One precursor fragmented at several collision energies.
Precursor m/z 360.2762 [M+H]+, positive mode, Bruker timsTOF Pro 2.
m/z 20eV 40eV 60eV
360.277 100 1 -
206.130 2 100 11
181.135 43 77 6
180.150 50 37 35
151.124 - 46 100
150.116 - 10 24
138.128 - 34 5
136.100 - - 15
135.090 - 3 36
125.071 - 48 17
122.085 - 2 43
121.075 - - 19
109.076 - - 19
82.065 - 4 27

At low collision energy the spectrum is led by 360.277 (C20H34N5O+); at high energy, 151.124 (C9H15N2+) takes over.
{"fragments": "206.130 C11H16N3O+; 181.135 C10H17N2O+; 180.150 C10H18N3+; 151.124 C9H15N2+; 150.116 C9H14N2+; 138.128 C9H16N+; 136.100 C8H12N2+; 135.090 C8H11N2+", "formula": "C20H33N5O", "smiles": "C=C(C)CN1CCC(NC(=O)N2CCc3c(nc(C(C)C)n3C)C2)CC1"}
